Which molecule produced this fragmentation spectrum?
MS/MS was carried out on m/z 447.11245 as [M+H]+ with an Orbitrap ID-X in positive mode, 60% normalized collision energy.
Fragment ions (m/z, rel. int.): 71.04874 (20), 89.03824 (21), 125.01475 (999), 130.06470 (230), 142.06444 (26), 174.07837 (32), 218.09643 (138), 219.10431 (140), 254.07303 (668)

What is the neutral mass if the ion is [M+H]+? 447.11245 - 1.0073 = 446.1052 Da.
Elemental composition C22H23ClN2O4S (-3.4 ppm, RDBE 12), picked from 166 formulas within 5 ppm.
Assigned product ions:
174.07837 C10H10N2O+, loss of C12H14ClO3S
130.06470 C9H8N+, loss of C13H16ClNO4S
125.01475 C7H6Cl+, loss of C15H18N2O4S; chlorobenzyl
Substructure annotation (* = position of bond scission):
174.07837 *NC(=O)Cn1cc(*)c2ccccc21
130.06470 *Cn1cc(*)c2ccccc21
125.01475 *Cc1ccccc1Cl
All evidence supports C22H23ClN2O4S with the connectivity O=C(Cn1cc(S(=O)(=O)Cc2ccccc2Cl)c2ccccc21)NCC1CCCO1.
